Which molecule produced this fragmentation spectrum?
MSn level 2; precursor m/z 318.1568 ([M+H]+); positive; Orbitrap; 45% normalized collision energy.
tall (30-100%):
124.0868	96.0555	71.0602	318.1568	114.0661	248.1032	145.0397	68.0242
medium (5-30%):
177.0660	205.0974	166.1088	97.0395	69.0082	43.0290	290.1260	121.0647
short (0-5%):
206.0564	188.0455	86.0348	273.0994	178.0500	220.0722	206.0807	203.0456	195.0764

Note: [M+H]+ assumed; M = 318.1568 - 1.0073 = 317.1495 Da.
Accurate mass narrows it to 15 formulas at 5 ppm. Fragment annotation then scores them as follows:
C12H20FN5O4 -1.3 ppm, 75%
C15H19N5O3 +2.3 ppm, 99%
C13H24N3O4P -2.9 ppm, 72%
C13H21F2N5S +3.0 ppm, 68%
On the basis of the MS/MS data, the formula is C15H19N5O3 (+2.3 ppm; 9 rings and double bonds).
Fragment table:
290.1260 C13H16N5O3+, loss of ethylene (C2H4)
273.0994 C13H13N4O3+, loss of dimethylamine or ethylamine (C2H7N)
166.1088 C7H12N5+, loss of C8H8O3
Explained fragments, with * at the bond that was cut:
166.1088 *c1nc(NCC)nc(NCC)n1
The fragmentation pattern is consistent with CCNc1nc(NCC)nc(Oc2ccc(C(=O)OC)cc2)n1, formula C15H19N5O3.
